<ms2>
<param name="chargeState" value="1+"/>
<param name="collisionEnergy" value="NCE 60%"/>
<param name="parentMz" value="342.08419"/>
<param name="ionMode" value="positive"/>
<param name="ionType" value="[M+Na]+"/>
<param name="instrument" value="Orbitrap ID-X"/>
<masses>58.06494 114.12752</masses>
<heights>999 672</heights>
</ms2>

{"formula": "C9H23NO7P2", "fragments": "114.12752 C7H16N+, 58.06494 C3H8N+", "class": "Bisphosphonates", "groups": "alcohol; tertiary amine", "smiles": "C(CC(O)(P(=O)(O)O)P(=O)(O)O)N(C)CCCCC", "name": "Ibandronic Acid"}
